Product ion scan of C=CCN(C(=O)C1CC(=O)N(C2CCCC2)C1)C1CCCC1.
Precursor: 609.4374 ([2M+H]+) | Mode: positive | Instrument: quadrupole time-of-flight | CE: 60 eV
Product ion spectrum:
69.070 <4> = C5H9+, 84.044 <3> = C4H6NO+, 94.065 <4> = C6H8N+, 98.096 <100> = C6H12N+, 112.076 <3> = C6H10NO+, 113.061 <3>, 122.060 <6> = C7H8NO+, 126.128 <9> = C8H16N+, 140.071 <42> = C7H10NO2+, 169.098 <34> = C8H13N2O2+, 208.134 <36> = C12H18NO2+, 237.160 <18> = C13H21N2O2+, 305.223 <12> = C18H29N2O2+
CCS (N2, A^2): 256.3
